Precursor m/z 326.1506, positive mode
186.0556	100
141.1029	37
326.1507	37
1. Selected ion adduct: [M+H]+
2. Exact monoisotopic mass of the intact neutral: 325.1426
3. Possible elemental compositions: C18H19N3O3 (+2.1 ppm), C16H24NO4P (-3.0 ppm), C12H21F2N3O5 (-4.9 ppm); 38 CHNOPSFCl formulas within 10 ppm
4. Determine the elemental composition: C18H19N3O3
5. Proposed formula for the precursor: C18H20N3O3+
6. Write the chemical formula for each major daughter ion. 186.0556 C11H8NO2+; 141.1029 C7H13N2O+
7. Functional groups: amide, lactam, benzene ring, pyridine, piperidine
8. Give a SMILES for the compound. Cc1cccc2c(O)c(C(=O)N3CCCC4C(=O)NCC43)cnc12
9. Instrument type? Bruker timsTOF Pro 2
10. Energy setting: 20 eV
11. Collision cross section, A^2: 178.2
